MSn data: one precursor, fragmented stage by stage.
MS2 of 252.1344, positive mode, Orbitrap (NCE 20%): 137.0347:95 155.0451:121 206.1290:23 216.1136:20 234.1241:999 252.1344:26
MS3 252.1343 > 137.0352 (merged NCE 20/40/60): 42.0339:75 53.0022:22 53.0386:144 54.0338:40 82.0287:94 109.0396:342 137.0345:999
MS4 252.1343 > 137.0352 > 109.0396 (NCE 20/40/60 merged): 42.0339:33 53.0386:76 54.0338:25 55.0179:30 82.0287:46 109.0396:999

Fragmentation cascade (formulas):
C12H18N3O3+ -(C6H13NO)-> C6H5N2O2+ -(CO)-> C5H5N2O+
Question: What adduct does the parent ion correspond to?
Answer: [M+H]+
Question: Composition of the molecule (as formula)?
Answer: C12H17N3O3
Question: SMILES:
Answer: CC1CCN(C(=O)c2c(C(=O)O)cnn2C)CC1
